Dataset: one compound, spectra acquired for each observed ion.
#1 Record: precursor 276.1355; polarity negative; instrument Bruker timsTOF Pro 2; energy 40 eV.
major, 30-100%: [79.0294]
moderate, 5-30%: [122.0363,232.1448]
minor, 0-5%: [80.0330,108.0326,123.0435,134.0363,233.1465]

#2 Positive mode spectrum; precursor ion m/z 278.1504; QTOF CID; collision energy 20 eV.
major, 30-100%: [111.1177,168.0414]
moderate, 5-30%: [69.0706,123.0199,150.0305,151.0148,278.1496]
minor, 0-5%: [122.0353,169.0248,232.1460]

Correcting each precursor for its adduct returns 277.1428 from 276.1355 as [M-H]-; 277.1431 from 278.1504 as [M+H]+.
{"formula": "C14H19N3O3", "fragments": "from the [M-H]- precursor, 232.1448 C13H18N3O-, 122.0363 C5H4N3O-, 79.0294 C4H3N2-", "smiles": "CC(NC(=O)c1cnc(C(=O)O)cn1)C1CCCCC1", "name": "5-[(1-cyclohexylethyl)carbamoyl]pyrazine-2-carboxylic acid"}
